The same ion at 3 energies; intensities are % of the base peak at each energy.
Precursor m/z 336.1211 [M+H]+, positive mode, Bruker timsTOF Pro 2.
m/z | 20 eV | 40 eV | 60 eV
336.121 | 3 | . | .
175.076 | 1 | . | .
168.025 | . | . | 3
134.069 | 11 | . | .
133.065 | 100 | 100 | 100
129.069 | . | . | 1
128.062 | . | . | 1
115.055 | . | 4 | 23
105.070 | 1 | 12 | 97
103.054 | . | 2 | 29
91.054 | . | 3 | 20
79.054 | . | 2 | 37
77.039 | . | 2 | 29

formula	C18H16F3NO2
smiles	O=C(CC1OCCc2ccccc21)Nc1ccccc1C(F)(F)F
name	2-(3,4-dihydro-1H-2-benzopyran-1-yl)-N-[2-(trifluoromethyl)phenyl]acetamide
